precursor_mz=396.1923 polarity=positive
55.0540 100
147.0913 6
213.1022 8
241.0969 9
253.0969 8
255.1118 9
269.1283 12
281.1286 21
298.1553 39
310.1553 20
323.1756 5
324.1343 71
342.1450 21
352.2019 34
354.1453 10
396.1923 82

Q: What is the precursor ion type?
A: [M+H]+
Q: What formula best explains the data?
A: C22H25N3O4
Q: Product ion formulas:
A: 324.1343 C18H18N3O3+, 298.1553 C17H20N3O2+, 55.0540 C4H7+
Q: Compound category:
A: Phenylpyridines
Q: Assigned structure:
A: O=C1Nc2nc(-c3c(O)cccc3OCC3CC3)cc(C3CCCNC3)c2CO1
Q: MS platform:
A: Orbitrap ID-X
Q: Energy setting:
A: NCE 20/30/60 merged
